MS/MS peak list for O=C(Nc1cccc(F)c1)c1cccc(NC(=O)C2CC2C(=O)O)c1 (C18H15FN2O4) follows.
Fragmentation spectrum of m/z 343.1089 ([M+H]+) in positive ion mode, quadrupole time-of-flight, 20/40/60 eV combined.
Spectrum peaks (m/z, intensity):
130.0657:25[C9H8N+] 158.0605:20[C10H8NO+] 160.0399:22 172.0398:10[C10H6NO2+] 186.0554:31[C11H8NO2+] 214.0510:30 232.0615:12[C12H10NO4+] 325.0992:100[C18H14FN2O3+]
CCS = 185.6
